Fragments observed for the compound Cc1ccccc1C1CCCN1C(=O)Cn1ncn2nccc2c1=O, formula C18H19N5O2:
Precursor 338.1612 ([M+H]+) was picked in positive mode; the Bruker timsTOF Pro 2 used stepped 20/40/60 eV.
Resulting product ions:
95.0243 | 0.35; 105.0703 | 0.07; 117.0704 | 0.03; 129.0702 | 0.02; 130.0782 | 0.06; 145.1020 | 0.19; 149.0465 | 1.00; 162.1283 | 0.22; 177.0415 | 0.34; 338.1622 | 0.18
